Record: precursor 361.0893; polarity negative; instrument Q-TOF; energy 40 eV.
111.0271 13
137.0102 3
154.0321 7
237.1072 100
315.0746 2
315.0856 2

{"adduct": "[M+HCOO]-", "formula": "C13H20N2O3S2", "fragments": "237.1072 C12H17N2OS-; 154.0321 C7H8NOS-; 111.0271 C6H7S-", "smiles": "CS(=O)(=O)N1CCCC1CNC(=O)CCc1ccsc1"}
